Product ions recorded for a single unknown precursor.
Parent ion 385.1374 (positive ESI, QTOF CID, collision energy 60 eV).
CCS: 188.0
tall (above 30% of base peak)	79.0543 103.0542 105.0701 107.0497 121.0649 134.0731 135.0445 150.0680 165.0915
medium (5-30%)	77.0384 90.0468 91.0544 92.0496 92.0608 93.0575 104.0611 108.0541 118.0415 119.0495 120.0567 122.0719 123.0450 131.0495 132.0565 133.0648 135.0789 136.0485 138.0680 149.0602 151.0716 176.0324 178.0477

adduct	[M+H]+
formula	C18H19F3N2O4
smiles	COc1ccc(CCNC(=O)Nc2ccc(OC(F)(F)F)cc2)cc1OC
